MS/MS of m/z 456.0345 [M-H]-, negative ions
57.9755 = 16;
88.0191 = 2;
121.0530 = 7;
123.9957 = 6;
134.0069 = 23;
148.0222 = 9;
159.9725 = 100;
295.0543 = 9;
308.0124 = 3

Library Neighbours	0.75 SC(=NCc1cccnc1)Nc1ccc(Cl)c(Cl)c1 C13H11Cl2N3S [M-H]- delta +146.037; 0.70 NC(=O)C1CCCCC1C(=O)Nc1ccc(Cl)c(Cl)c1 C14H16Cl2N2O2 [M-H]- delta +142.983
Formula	C22H17Cl2N3O2S
Smiles	Cc1cc(OCc2nc3ccccc3s2)ccc1NC(=O)Nc1ccc(Cl)c(Cl)c1
Name	diflapolin
Instrument	Orbitrap ID-X, MSn scans merged into one pseudo-MS2
Collision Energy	merged NCE 15/20/40/60
